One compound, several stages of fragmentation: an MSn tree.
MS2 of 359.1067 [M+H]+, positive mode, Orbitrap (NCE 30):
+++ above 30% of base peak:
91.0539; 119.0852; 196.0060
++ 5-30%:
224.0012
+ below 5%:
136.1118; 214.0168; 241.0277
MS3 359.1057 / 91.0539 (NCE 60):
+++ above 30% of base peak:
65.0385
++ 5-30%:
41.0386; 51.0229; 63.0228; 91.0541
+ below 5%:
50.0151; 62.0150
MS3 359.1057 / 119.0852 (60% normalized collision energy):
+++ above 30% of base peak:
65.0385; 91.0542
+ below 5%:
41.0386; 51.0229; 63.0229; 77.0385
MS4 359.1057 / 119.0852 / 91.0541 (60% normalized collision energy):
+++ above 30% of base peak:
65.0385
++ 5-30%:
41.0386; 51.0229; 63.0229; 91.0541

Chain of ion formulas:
C18H19N2O4S+, minus C11H12N2O4S gives C7H7+
C18H19N2O4S+, minus C9H8N2O4S gives C9H11+, minus C2H4 gives C7H7+
State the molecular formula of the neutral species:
C18H18N2O4S
Predicted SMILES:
CC(Cc1ccccc1)NC(=O)CN1C(=O)c2ccccc2S1(=O)=O
